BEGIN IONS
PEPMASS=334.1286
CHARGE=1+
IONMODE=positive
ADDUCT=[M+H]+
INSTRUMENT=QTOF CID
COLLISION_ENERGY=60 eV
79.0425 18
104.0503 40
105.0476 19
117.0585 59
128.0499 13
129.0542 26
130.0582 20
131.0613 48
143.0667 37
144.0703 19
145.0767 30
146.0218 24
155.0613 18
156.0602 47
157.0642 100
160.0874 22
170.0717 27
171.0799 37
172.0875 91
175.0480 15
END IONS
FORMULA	C16H14F3N5
PRECURSOR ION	C16H15F3N5+
GROUPS	pyridine, pyrazole, trifluoromethyl
SMILES	Cn1cc(CNc2cc(C(F)(F)F)ccn2)c(-c2ccncc2)n1
NAME	N-{[1-methyl-3-(pyridin-4-yl)-1H-pyrazol-4-yl]methyl}-4-(trifluoromethyl)pyridin-2-amine
